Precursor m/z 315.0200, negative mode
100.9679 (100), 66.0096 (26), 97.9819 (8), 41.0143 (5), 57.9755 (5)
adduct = [M-H]-
formula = C8H11F3N4O2S2
fragments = 100.9679 CF3S-, 97.9819 C2N3S-, 41.0143 CHN2-
groups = alcohol, urea, thioether, trifluoromethyl
smiles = CC(CO)CNC(=O)Nc1nnc(SC(F)(F)F)s1
instrument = Orbitrap ID-X
collision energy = NCE 60%
